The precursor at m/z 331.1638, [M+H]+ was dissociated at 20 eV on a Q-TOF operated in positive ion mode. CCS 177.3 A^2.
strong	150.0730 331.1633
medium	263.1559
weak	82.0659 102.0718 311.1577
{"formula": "C16H21F3N2O2", "smiles": "CCN(Cc1cccc(F)c1)C(=O)CN1CCC(OC(F)F)C1"}
